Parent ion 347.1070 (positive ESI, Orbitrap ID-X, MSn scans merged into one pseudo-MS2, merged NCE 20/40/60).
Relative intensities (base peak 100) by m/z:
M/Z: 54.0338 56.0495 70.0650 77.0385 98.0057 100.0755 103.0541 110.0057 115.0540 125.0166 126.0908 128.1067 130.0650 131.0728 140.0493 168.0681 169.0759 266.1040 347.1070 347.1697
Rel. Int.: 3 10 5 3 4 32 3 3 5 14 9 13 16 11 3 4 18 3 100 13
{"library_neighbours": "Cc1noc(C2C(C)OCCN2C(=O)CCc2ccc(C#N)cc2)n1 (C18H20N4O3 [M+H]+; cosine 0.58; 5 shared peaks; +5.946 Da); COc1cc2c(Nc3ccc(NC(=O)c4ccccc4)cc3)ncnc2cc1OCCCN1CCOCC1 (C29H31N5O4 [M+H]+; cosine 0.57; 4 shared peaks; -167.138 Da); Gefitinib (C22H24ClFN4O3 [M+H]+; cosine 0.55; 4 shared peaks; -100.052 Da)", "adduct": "[M+H]+", "candidate_formulas": "C18H14N6S (-1.0 ppm), C10H13ClF2N10 (+4.6 ppm), C20H14F4O (+4.8 ppm); 46 CHNOPSFCl formulas within 5 ppm", "formula": "C18H14N6S", "groups": "benzene ring; thiophene; pyrazole; pyrimidine", "smiles": "Cc1ccc(-n2ncc3c2ncn2nc(-c4cccs4)nc32)c(C)c1"}
